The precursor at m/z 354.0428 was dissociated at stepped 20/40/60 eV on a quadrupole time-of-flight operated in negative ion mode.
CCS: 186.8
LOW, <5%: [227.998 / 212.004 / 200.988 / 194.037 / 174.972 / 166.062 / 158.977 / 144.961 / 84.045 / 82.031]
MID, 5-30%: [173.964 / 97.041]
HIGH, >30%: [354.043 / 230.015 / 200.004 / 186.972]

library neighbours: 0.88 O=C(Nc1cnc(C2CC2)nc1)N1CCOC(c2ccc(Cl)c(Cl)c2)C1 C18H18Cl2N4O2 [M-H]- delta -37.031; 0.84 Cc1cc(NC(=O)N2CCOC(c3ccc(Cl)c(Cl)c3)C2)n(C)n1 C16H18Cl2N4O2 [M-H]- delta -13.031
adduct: [M-H]-
candidate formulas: C14H7ClFN9 (+1.1 ppm), C15H15Cl2N3O3 (+2.9 ppm), C12H11FN5O5P (+5.3 ppm), C13H19ClFNO3S2 (+6.2 ppm), C11H11ClFN9S (-8.4 ppm); 129 CHNOPSFCl formulas within 10 ppm
formula: C15H15Cl2N3O3
groups: urea, benzene ring, morpholine, aryl chloride
smiles: c1(Cl)ccc(C2CN(C(=O)Nc3cc(C)on3)CCO2)cc1Cl
name: 2-(3,4-dichlorophenyl)-N-(5-methyl-1,2-oxazol-3-yl)morpholine-4-carboxamide
